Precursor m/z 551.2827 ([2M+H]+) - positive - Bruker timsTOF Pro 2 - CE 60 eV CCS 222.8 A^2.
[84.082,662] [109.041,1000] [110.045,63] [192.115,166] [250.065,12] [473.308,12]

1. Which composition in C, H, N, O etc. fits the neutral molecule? C13H17N5O2
2. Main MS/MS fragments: 109.041 C5H5N2O+; 84.082 C5H10N+
3. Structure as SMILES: c1n[nH]cc1OC1CCCC1NC(=O)c1n[nH]cc1C
4. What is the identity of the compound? 4-methyl-N-[(1S,2R)-2-(1H-pyrazol-4-yloxy)cyclopentyl]-1H-pyrazole-3-carboxamide
